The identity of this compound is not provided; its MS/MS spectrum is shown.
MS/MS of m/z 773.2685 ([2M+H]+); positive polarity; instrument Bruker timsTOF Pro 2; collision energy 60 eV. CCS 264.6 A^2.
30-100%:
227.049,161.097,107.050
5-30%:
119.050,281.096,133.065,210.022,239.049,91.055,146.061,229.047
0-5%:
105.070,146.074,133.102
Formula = C20H22N2O4S
Smiles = O=C1NCCc2ccc(S(=O)(=O)NCc3ccccc3OCC3CC3)cc21
